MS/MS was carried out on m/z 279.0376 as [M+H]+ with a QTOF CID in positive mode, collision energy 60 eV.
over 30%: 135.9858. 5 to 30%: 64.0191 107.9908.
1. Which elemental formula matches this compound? C11H10N4OS2
2. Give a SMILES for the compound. CCCc1nnc(NC(=O)c2sccc2C#N)s1
